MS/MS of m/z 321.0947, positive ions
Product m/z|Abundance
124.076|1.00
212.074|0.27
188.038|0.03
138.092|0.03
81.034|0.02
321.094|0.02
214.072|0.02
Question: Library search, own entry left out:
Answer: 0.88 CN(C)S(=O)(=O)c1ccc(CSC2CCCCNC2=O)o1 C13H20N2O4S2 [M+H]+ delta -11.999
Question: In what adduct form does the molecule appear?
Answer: [M+H]+
Question: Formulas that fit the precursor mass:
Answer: C12H17F5O2S (+1.5 ppm), C12H20N2O4S2 (+3.0 ppm), C11H17ClN4O5 (-4.1 ppm), C14H18F2O4S (-6.1 ppm); 80 CHNOPSFCl formulas within 10 ppm
Question: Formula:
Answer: C12H20N2O4S2
Question: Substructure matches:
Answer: amide; sulfonamide; thioether; furan
Question: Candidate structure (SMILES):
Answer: CCCNC(=O)CSCc1ccc(S(=O)(=O)N(C)C)o1
Question: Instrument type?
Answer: Bruker timsTOF Pro 2
Question: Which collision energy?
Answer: 20 eV
Question: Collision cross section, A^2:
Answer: 165.0
